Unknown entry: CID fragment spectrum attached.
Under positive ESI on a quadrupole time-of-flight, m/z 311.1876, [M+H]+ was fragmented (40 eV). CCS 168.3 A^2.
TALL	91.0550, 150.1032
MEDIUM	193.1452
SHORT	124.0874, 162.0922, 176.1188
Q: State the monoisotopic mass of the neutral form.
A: 310.1794
Q: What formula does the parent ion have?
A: C18H23N4O+
Q: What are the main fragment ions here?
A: 176.1188 C10H14N3+, 150.1032 C8H12N3+, 124.0874 C6H10N3+, 91.0550 C7H7+
Q: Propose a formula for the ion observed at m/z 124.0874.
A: C6H10N3+
Q: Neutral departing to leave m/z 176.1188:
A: C8H9NO
Q: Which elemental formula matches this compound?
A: C18H22N4O
Q: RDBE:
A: 10
Q: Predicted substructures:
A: amide; pyridine; alkyne
Q: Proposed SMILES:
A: C#CCCC1(CCC(=O)NC(c2ccccn2)C2CCC2)N=N1
Q: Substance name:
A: 3-[3-(but-3-yn-1-yl)-3H-diazirin-3-yl]-N-[cyclobutyl(pyridin-2-yl)methyl]propanamide
